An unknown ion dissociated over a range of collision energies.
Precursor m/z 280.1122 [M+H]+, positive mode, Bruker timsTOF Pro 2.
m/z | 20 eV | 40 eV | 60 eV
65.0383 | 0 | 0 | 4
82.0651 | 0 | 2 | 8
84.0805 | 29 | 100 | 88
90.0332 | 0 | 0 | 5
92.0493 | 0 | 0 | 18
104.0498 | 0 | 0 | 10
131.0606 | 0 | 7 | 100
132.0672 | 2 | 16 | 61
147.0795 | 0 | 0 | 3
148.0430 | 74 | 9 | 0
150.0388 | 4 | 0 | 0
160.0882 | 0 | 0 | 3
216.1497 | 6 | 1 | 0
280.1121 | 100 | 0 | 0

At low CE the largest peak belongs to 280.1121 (C13H18N3O2S+); by high CE, 131.0606 (C8H7N2+) is largest.
fragments: 148.0430 C5H10NO2S+, 132.0672 C8H8N2+, 131.0606 C8H7N2+, 84.0805 C5H10N+
formula: C13H17N3O2S
smiles: c1(C)nc2ccccc2n1S(=O)(=O)N1CCCCC1
